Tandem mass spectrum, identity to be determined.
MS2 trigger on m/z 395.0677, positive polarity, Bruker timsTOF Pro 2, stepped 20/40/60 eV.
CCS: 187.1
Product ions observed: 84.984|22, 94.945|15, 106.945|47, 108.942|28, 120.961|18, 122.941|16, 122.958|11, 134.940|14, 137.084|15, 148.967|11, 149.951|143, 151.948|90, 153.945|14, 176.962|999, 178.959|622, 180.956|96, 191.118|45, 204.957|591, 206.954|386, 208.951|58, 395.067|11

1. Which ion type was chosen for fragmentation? [M+H]+
2. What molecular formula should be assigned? C17H16Cl2N4O3
3. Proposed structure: CCOc1ccc(N(CCC#N)C(=O)Cn2ncc(Cl)c(Cl)c2=O)cc1
